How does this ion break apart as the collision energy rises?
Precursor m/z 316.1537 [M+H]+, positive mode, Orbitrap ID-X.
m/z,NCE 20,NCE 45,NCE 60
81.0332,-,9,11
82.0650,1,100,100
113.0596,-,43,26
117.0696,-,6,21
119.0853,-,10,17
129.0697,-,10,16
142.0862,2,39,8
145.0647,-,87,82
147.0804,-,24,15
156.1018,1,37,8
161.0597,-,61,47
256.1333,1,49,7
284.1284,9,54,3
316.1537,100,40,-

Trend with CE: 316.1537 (C18H22NO4+) dominant early, 82.0650 (C5H8N+) dominant late.
1. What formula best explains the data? C18H21NO4
2. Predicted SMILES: COC(=O)C1CCN(Cc2cc(=O)oc3cc(C)ccc23)CC1
